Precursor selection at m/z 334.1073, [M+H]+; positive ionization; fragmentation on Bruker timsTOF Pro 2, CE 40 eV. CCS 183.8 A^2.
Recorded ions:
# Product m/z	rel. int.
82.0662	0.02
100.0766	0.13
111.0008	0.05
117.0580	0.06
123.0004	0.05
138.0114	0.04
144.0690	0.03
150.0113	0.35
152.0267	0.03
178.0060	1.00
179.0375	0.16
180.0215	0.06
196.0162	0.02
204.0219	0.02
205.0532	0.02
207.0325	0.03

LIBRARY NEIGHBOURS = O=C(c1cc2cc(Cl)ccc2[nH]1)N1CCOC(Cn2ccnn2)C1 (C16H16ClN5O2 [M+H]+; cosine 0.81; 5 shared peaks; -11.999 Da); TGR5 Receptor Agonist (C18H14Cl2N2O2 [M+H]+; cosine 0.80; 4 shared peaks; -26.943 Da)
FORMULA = C15H16ClN5O2
GROUPS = amide, benzene ring, aryl chloride
SMILES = CCNC(=O)C1CN(C(=O)c2cn(-c3cccc(Cl)c3)nn2)C1
NAME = 1-[1-(3-chlorophenyl)-1H-1,2,3-triazole-4-carbonyl]-N-ethylazetidine-3-carboxamide
